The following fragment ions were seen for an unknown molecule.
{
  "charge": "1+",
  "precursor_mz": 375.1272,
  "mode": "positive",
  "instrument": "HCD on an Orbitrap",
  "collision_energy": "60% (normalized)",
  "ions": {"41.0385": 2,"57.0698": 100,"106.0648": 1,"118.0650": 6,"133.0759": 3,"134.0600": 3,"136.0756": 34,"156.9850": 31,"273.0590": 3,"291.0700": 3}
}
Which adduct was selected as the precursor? [M+H]+. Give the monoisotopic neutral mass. 374.1197. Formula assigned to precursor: C20H21ClFN2O2+. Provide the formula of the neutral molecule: C20H20ClFN2O2. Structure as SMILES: CC(C)(C)C(=O)N1CCc2ccc(NC(=O)c3ccc(F)cc3Cl)cc21.
